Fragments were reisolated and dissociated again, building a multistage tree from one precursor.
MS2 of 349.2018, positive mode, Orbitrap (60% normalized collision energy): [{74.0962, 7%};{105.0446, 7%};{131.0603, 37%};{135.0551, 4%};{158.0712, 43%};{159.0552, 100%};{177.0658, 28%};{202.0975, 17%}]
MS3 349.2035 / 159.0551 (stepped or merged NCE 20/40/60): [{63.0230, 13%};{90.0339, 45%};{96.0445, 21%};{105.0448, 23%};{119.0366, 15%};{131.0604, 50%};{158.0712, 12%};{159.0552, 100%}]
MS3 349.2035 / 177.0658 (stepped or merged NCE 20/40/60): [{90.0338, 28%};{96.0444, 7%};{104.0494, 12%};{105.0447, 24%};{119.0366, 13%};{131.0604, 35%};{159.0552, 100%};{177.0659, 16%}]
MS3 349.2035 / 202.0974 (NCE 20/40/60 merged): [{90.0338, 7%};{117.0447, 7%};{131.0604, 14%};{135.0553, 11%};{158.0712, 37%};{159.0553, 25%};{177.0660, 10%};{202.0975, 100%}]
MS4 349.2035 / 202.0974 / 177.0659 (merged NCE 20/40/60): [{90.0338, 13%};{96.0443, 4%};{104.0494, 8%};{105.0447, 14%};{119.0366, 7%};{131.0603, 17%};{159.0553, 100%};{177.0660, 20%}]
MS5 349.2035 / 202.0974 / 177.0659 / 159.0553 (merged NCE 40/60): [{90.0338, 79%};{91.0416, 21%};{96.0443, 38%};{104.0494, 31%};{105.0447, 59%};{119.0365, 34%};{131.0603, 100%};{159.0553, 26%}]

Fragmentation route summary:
C21H25N4O+, minus C12H18N2 gives C9H7N2O+
C21H25N4O+, minus C10H13N gives C11H12N3O+
1. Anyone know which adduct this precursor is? [M+H]+
2. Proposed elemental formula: C21H24N4O
3. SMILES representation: CCc1ccc(C2CNCCN2C(=O)c2nc(C)n3ccccc23)cc1
